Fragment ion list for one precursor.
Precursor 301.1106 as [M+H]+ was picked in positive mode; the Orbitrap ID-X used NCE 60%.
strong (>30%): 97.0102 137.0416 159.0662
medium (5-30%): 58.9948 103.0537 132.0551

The [M+H]+ assignment implies a neutral mass of 301.1106 - 1.0073 = 300.1033 Da.
Taking C15H16N4OS from the 21 candidates at 5 ppm (-3.9 ppm error, RDBE 10).
Annotated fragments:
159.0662 C8H7N4+, loss of C7H10OS
137.0416 C8H9S+, loss of C7H8N4O
132.0551 C7H6N3+, loss of C8H11NOS
97.0102 C5H5S+, loss of C10H12N4O
Pieces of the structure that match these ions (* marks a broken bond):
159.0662 *CNc1ncnc2cnccc12
137.0416 *CC(*)(C)Cc1ccsc1
132.0551 *c1ncnc2cnccc12
97.0102 *Cc1ccsc1
Final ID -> CC(O)(CNc1ncnc2cnccc12)Cc1ccsc1 | C15H16N4OS
